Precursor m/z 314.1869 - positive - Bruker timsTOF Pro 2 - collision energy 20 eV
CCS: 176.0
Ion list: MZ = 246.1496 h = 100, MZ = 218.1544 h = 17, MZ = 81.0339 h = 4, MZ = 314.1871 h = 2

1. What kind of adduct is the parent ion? [M+H]+
2. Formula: C18H23N3O2
3. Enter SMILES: CC1(C)CN(C(=O)c2ccc(Cn3cccn3)o2)C2CCCC21
